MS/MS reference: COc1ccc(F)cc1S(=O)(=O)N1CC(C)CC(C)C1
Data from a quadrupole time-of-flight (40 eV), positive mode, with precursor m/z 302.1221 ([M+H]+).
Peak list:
70.0658(23)
77.0391(67)
84.0813(28)
95.0298(262)
97.0453(133)
98.0970(999)
112.1127(471)
113.0402(36)
141.0350(37)
189.0023(52)
CCS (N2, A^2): 160.7
